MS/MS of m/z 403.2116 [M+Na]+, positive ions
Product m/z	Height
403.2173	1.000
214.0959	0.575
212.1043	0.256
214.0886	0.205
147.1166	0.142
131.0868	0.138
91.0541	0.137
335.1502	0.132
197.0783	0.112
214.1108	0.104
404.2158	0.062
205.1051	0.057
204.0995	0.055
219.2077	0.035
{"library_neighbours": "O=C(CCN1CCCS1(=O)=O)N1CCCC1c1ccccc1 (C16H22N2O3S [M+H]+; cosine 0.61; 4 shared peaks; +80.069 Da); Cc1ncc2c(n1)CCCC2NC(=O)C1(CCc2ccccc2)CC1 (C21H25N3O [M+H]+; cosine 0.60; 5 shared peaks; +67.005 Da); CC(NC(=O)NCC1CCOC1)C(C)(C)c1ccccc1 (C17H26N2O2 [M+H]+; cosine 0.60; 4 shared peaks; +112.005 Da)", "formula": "C22H28N4O2", "fragments": "335.1502 C19H19N4O2+; 214.1108 C13H14N2O+; 214.0959 C10H13N3NaO+; 212.1043 C12H15NNaO+; 197.0783 C9H10N4Na+; 147.1166 C11H15+; 131.0868 C10H11+; 91.0541 C7H7+", "groups": "methoxy; urea; benzene ring; pyrazole", "smiles": "COc1ccc2c(c1)C1(CC1)CN(C(=O)Nc1cc(C)n(C(C)C3CC3)n1)C2", "instrument": "Bruker timsTOF Pro 2", "collision_energy": "40 eV", "ccs": "210.0"}
